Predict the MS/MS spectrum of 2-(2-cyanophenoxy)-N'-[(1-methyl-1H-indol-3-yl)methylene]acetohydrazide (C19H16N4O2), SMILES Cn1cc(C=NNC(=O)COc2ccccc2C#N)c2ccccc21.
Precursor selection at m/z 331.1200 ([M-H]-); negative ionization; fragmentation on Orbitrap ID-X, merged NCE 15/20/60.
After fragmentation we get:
abundant [30-100%] at m/z 118.0295.
less abundant [5-30%] at m/z 331.1188 273.1135 175.0503 117.0459.
